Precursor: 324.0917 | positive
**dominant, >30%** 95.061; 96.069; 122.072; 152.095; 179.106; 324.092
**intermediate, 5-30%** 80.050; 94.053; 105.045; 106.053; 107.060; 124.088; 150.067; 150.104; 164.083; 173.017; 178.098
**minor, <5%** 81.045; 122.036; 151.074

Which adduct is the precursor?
[M+H]+
Mass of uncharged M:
323.0837
Determine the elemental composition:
C15H15ClFN3O2
Which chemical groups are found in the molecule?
amide, benzene ring, pyrazole, aryl fluoride, aryl chloride
Which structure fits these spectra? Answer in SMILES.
CC(Oc1ccc(F)cc1Cl)C(=O)N1CCc2[nH]ncc2C1
Instrument:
Bruker timsTOF Pro 2
Which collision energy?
20/40/60 eV combined
Collision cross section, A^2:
170.6
